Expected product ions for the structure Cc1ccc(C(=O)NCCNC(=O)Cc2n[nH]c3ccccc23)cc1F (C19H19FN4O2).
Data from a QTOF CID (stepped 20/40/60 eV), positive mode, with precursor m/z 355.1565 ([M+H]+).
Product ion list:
major [above 30% of base peak]: 109.0453 [C7H6F+], 131.0610, 137.0406 [C8H6FO+], 180.0827 [C10H11FNO+], 197.1093 [C10H14FN2O+], 201.1144, 355.1575 [C19H20FN4O2+] | moderate [5-30%]: 83.0297, 159.0560, 179.0983 [C10H12FN2+], 202.0983, 337.1473 [C19H18FN4O+]
